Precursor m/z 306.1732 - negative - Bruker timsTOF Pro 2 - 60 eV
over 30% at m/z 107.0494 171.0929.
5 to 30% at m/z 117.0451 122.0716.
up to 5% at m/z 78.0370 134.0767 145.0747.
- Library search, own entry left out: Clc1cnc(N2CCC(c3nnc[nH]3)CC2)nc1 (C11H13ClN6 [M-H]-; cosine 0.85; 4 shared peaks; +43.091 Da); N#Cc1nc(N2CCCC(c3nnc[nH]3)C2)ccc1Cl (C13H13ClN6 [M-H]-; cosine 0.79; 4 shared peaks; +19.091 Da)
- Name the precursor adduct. [M-H]-
- MolecularFormula: C18H21N5
- Precursor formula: C18H20N5-
- Annotate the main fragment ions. 171.0929 C11H11N2-, 122.0716 C6H8N3-, 107.0494 C5H5N3-
- Structure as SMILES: Cc1nc2ccccc2c(N2CCC(c3nnc[nH]3)CC2)c1C
- Which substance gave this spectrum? 2,3-dimethyl-4-[4-(4H-1,2,4-triazol-3-yl)piperidin-1-yl]quinoline
